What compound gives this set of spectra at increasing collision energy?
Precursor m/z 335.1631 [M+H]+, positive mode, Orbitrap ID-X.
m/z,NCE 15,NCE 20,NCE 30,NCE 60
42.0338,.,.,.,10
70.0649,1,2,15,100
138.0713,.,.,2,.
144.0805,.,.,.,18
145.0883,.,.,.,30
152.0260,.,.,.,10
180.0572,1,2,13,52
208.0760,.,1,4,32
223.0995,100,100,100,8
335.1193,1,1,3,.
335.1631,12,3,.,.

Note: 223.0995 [C12H16ClN2+] is the top peak at low CE, replaced by 70.0649 [C4H8N+] once the energy is high.
Fragments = 223.0995 C12H16ClN2+; 180.0572 C10H11ClN+; 145.0883 C10H11N+; 144.0805 C10H10N+; 70.0649 C4H8N+; 42.0338 C2H4N+
Formula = C17H23ClN4O
Smiles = Cc1ccc(Cl)cc1N1CCN(Cc2nc(C(C)C)no2)CC1
